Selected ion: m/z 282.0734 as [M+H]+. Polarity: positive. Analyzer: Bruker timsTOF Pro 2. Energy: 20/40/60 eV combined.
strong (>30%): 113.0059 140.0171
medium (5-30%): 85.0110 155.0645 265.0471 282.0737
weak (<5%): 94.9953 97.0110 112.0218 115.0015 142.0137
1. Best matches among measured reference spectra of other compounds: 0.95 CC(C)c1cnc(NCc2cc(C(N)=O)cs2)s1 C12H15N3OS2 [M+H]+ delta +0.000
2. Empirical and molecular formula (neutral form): C12H15N3OS2
3. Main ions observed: 155.0645 C7H11N2S+; 140.0171 C6H6NOS+; 113.0059 C5H5OS+
4. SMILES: CCCc1cnc(NCc2cc(C(N)=O)cs2)s1
